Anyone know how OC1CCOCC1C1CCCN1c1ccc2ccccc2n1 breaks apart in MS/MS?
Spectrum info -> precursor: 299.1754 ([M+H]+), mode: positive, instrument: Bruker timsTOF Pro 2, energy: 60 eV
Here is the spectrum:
128.0498 100
197.1078 24
157.0763 21
182.0835 11
169.0765 11
181.0773 8
101.0388 7
CCS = 166.8
